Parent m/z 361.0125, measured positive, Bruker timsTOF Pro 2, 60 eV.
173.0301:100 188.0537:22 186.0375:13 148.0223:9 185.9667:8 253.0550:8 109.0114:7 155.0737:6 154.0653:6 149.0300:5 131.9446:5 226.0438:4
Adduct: [M+H]+
Formula: C15H13BrN4S
Fragments: 188.0537 C11H10NS+; 186.0375 C11H8NS+; 173.0301 C10H7NS+
Groups: benzene ring, pyrrolidine, thiazole, pyrimidine, aryl bromide
Smiles: Brc1cncnc1N1CCCC1c1nc2ccccc2s1
